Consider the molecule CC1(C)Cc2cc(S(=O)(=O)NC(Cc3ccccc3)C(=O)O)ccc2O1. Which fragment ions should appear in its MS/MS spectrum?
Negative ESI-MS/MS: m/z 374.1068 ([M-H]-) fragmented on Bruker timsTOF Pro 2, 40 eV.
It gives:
s [> 30 %]: 211.044 [C10H11O3S-]. m [5–30 %]: 147.081 [C10H11O-], 226.055 [C10H12NO3S-].
CCS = 191.5
